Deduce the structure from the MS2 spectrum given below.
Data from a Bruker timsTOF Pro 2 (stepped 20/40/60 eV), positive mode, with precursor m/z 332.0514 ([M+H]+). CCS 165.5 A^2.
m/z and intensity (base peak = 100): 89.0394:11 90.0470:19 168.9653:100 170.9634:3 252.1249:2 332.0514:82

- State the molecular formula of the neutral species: C14H14BrN5
- Identify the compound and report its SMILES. CN(C)c1ncnc2c1ncn2Cc1ccccc1Br
